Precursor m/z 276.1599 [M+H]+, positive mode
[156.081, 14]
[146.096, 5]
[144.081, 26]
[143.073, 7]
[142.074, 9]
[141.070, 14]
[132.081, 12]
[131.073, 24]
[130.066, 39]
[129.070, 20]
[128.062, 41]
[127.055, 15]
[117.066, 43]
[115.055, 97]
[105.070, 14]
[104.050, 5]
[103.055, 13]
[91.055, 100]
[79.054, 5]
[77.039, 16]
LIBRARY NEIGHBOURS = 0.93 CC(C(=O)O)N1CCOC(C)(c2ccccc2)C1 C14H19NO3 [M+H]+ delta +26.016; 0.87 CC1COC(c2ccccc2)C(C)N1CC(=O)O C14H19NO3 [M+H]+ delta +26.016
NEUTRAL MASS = 275.1521
CANDIDATE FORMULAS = C16H21NO3 (+1.7 ppm), C10H22N5O2P (+5.5 ppm), C14H18FN5 (-7.3 ppm); 9 CHNOPSFCl formulas within 10 ppm
FORMULA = C16H21NO3
SMILES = C1CN(C(=O)C2(OC)CC2)CC(C)(c2ccccc2)O1
INSTRUMENT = Bruker timsTOF Pro 2
COLLISION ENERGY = 60 eV
CCS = 160.0
